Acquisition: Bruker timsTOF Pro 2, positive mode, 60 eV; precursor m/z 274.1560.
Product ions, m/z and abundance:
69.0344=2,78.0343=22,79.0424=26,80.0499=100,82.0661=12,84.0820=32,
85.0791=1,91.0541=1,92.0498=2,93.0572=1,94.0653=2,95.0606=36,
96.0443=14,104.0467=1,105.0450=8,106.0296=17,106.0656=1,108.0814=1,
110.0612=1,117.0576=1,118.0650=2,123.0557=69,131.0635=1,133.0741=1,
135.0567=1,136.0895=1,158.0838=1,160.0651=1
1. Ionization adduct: [M+H]+
2. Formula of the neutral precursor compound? C15H19N3O2
3. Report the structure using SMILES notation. O=C(NC1CCN(C(=O)C2CC2)CC1)c1ccncc1
